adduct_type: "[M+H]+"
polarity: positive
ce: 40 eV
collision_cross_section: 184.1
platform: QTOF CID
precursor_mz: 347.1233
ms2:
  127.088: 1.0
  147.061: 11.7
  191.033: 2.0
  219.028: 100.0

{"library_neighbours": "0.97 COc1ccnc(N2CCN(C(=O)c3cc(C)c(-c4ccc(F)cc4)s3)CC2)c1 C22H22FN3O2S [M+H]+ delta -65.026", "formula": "C18H19FN2O2S", "fragments": "219.028 C12H8FOS+", "smiles": "Cc1cc(C(=O)N2CCCC(C(N)=O)C2)sc1-c1ccc(F)cc1"}
